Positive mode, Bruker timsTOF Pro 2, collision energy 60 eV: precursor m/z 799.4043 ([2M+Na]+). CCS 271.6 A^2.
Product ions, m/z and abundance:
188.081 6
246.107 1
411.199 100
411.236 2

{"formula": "C18H27F3N4O2", "fragments": "188.081 C10H10N3O+", "smiles": "CC(C)n1nc(NC(=O)N2CCC(C(F)(F)F)C3(CCOCC3)C2)cc1C", "name": "N-[5-methyl-1-(propan-2-yl)-1H-pyrazol-3-yl]-5-(trifluoromethyl)-9-oxa-2-azaspiro[5.5]undecane-2-carboxamide"}
